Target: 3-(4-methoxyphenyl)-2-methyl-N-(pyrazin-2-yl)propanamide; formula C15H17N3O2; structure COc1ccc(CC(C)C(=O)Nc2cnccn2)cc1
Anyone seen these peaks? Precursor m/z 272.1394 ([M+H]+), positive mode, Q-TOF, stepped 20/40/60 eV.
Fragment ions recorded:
INTENSE (30-100%): [121.065 [C8H9O+]	96.056 [C4H6N3+]]
MODERATE (5-30%): [272.140 [C15H18N3O2+]	149.097 [C10H13O+]	91.054 [C7H7+]	77.039 [C6H5+]	78.046 [C6H6+]]
CCS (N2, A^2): 157.7
